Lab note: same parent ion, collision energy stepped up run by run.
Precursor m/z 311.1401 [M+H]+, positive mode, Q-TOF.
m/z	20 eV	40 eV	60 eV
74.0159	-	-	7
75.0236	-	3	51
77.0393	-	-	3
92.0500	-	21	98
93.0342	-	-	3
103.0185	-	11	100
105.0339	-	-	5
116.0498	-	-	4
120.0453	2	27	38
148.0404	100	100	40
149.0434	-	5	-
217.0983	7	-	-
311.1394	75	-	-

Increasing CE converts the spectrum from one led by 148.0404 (C8H6NO2+) to one led by 103.0185 (C7H3O+).
Which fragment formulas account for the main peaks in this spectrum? 148.0404 C8H6NO2+, 120.0453 C7H6NO+, 103.0185 C7H3O+, 92.0500 C6H6N+, 75.0236 C6H3+. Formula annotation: C18H18N2O3. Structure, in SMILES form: NC(=O)c1cccc(C(=O)N2CCC(Oc3ccccc3)C2)c1. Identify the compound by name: 3-(3-phenoxypyrrolidine-1-carbonyl)benzamide.
